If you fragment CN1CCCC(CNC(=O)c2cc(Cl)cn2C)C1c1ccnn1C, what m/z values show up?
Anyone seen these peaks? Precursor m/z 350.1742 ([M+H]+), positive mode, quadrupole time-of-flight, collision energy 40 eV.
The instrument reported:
peak 78.0342 2 C5H4N+, peak 83.0607 6 C4H7N2+, peak 84.0811 4 C5H10N+, peak 94.0652 3 C6H8N+, peak 95.0605 20 C5H7N2+, peak 96.0811 7 C6H10N+, peak 97.0889 8 C6H11N+, peak 108.0803 3 C7H10N+, peak 110.0966 58 C7H12N+, peak 114.0111 5 C5H5ClN+, peak 135.0918 17 C8H11N2+, peak 142.0058 100 C6H5ClNO+, peak 149.1077 34 C9H13N2+, peak 161.1081 6 C10H13N2+, peak 180.1501 13 C10H18N3+, peak 192.1495 7 C11H18N3+, peak 204.1128 2 C11H14N3O+
Collision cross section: 187.0
